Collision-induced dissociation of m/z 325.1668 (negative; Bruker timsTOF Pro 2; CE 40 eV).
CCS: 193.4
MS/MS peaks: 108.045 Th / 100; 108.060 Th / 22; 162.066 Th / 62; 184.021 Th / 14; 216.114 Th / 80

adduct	[M-H]-
neutral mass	326.1743
candidate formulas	C18H22N4O2 (-0.6 ppm), C11H22N10S (-2.7 ppm), C17H27ClN2O2 (-6.2 ppm); 31 CHNOPSFCl formulas within 10 ppm
formula	C18H22N4O2
rdbe	10
smiles	Cc1ccc(OC2CCN(C(=O)c3c[nH]nc3C3CC3)CC2)nc1
